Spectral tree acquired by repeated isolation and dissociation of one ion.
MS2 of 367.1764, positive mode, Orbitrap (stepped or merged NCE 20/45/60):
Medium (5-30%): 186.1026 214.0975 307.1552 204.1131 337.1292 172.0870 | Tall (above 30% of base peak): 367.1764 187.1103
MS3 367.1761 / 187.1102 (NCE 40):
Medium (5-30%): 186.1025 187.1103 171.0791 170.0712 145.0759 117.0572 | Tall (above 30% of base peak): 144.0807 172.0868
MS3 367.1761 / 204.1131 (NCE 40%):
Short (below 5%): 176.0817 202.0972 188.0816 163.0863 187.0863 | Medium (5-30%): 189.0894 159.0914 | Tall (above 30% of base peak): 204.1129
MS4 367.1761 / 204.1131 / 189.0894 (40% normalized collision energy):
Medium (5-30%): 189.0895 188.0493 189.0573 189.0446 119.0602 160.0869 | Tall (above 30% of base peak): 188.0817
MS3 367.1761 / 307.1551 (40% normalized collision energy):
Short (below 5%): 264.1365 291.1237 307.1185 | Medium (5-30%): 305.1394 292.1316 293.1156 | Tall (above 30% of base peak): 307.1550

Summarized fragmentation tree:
C20H23N4O3+, minus C9H10NO3 gives C11H13N3+
C20H23N4O3+, minus C2H4O2 gives C18H19N4O+
Adduct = [M+H]+
Formula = C20H22N4O3
Smiles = COc1ccc(OC)c(NC(=O)c2c3c(nc4c2c(C)nn4C)CCC3)c1
